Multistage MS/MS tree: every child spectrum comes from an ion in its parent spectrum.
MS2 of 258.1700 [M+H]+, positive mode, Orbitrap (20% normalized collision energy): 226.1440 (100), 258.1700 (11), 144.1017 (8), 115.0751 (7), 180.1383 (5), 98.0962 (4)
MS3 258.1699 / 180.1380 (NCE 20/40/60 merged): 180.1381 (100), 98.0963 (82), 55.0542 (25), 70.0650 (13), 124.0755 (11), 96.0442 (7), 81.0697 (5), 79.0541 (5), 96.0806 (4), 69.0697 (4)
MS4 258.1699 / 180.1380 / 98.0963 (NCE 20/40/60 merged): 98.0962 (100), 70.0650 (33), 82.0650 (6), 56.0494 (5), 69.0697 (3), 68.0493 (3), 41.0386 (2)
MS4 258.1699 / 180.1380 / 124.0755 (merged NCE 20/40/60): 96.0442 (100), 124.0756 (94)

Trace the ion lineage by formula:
C13H24NO4+, minus C2H6O3 gives C11H18NO+, minus C5H6O gives C6H12N+
C13H24NO4+, minus C2H6O3 gives C11H18NO+, minus C4H8 gives C7H10NO+
Question: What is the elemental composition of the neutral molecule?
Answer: C13H23NO4
Question: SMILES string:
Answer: COC(C)CCC(=O)N1CCCC(C)(C(=O)O)C1
